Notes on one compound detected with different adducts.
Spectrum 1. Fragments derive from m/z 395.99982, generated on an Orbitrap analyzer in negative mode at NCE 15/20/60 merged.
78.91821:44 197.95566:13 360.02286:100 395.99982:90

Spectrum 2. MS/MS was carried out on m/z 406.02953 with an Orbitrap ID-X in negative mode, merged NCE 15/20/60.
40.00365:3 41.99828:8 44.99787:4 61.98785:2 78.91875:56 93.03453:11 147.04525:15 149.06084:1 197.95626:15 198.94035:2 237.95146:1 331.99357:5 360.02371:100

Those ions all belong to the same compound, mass 361.0304 from 395.99982 as [M+Cl]-; 361.0313 from 406.02953 as [M+HCOO]-.
FORMULA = C17H16BrNO3
FRAGMENTS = from the [M+HCOO]- precursor, 360.02371 C17H15BrNO3-; 197.95626 C7H5BrNO-; 147.04525 C9H7O2-; 93.03453 C6H5O-; 78.91875 Br-
SMILES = O=C(NCC1(O)CCOc2ccccc21)c1cccc(Br)c1
